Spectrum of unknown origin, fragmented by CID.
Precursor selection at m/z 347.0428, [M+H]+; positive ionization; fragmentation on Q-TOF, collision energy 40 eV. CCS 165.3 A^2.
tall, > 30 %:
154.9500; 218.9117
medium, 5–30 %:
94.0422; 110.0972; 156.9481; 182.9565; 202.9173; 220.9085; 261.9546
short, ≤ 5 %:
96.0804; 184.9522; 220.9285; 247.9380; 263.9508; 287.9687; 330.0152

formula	C13H19BrN2O2S
smiles	CC(N)C1CCCN(S(=O)(=O)c2ccccc2Br)C1
